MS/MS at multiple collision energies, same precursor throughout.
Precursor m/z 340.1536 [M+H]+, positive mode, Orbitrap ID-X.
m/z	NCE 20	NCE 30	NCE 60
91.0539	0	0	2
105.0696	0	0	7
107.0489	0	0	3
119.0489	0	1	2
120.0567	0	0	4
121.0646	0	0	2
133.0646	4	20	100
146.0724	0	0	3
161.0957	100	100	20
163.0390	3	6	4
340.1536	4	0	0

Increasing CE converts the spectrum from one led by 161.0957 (C11H13O+) to one led by 133.0646 (C9H9O+).
Question: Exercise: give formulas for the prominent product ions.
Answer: 161.0957 C11H13O+; 133.0646 C9H9O+
Question: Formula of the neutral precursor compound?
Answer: C20H21NO4
Question: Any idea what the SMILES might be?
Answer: COC(=O)c1ccc(C(=O)NC(C)Cc2ccc3c(c2)CCO3)cc1
